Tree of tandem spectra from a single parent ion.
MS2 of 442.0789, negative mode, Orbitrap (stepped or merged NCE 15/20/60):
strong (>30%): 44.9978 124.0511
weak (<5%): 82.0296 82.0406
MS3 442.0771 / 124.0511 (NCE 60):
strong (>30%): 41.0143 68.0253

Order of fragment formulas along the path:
C19H16ClF3N3O4-, minus C14H10ClF3O3 gives C5H6N3O-
Q: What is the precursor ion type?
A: [M+HCOO]-
Q: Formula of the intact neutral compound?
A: C18H15ClF3N3O2
Q: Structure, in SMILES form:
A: CC(O)(Cn1cncn1)c1ccc(Oc2ccc(Cl)cc2)cc1C(F)(F)F
Q: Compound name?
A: Mefentrifluconazole
